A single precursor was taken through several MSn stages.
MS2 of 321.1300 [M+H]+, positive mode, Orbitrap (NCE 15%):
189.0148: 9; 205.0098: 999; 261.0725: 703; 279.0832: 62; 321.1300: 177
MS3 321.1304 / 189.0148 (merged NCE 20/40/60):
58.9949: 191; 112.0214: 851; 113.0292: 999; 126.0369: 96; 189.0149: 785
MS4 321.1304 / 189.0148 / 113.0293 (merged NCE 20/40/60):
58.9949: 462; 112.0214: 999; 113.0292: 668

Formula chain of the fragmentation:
C13H25N2O3S2+, minus C7H16O2 gives C6H9N2OS2+, minus CH2NOS gives C5H7NS+
{"formula": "C13H24N2O3S2", "smiles": "CC(C)OC(C)(C)CS(=O)(=O)NCC(C)c1nccs1"}
